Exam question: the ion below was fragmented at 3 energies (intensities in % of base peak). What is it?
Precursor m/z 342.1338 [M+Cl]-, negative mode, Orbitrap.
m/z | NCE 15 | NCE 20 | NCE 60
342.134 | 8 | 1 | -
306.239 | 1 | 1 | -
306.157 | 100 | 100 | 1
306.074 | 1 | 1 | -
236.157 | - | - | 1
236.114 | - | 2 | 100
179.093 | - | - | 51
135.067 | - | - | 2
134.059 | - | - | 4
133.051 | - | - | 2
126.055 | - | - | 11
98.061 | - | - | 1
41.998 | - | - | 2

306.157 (C14H20N5O3-) dominates at low energy and 236.114 (C10H14N5O2-) at high energy.
- Peak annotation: 306.157 C14H20N5O3-, 236.114 C10H14N5O2-, 179.093 C8H11N4O-
- Based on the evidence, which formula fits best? C14H21N5O3
- Any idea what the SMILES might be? CCCC(=O)NCC(=O)Nc1cnc(N2CCOCC2)nc1
